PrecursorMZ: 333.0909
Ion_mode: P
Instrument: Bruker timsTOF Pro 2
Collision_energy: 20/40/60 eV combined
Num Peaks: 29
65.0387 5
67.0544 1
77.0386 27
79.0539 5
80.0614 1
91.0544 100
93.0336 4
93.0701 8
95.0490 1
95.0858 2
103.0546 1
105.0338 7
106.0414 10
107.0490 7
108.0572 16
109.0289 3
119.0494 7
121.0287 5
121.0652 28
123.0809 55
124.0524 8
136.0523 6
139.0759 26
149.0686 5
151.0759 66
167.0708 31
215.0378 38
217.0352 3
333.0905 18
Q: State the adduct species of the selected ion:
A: [M+H]+
Q: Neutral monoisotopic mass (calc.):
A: 332.0831
Q: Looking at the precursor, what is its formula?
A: C16H17N2O4S+
Q: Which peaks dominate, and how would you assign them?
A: 215.0378 C9H11O4S+; 151.0759 C9H11O2+; 139.0759 C8H11O2+; 123.0809 C8H11O+; 121.0652 C8H9O+; 108.0572 C7H8O+; 91.0544 C7H7+; 77.0386 C6H5+
Q: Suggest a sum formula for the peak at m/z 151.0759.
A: C9H11O2+
Q: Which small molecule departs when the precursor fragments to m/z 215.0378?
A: C7H6N2
Q: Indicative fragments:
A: 77.0386 = phenyl
Q: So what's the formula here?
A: C16H16N2O4S
Q: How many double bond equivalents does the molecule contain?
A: 10
Q: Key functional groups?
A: methoxy, benzene ring, imidazole
Q: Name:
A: 1-(2,5-dimethoxy-4-methylbenzenesulfonyl)-1H-1,3-benzodiazole
Q: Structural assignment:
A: c1cccc2ncn(S(=O)(=O)c3cc(OC)c(C)cc3OC)c12
